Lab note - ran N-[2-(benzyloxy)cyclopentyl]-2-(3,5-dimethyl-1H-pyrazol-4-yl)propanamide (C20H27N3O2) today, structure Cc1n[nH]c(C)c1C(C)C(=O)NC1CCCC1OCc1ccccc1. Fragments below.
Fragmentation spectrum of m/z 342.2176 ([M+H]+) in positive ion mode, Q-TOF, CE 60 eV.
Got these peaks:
91.055|100
123.092|29
65.039|5
82.065|3
